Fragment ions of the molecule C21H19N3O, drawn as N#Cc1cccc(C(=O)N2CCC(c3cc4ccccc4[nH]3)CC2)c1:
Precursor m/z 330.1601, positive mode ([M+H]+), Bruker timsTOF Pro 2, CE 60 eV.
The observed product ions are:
DOMINANT [30-100%]:
102.034 130.031
INTERMEDIATE [5-30%]:
75.023
MINOR [0-5%]:
74.015 76.018 91.055
Ion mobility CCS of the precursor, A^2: 177.3
